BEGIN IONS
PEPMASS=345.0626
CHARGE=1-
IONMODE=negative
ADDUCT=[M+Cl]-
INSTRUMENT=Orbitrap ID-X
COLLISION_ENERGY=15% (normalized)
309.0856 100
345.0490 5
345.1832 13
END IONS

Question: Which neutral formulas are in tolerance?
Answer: C15H13F3N2O2 (+0.9 ppm), C9H19Cl2F3N4 (-2.2 ppm), C14H24Cl2OS (+2.3 ppm), C12H17ClF6 (+2.9 ppm), C14H18ClF3O2 (-5.0 ppm); 33 CHNOPSFCl formulas within 5 ppm
Question: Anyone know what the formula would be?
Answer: C15H13F3N2O2
Question: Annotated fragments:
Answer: 309.0856 C15H12F3N2O2-
Question: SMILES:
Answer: COc1ccc(Nc2cccc(C(F)(F)F)c2)c(C(N)=O)c1
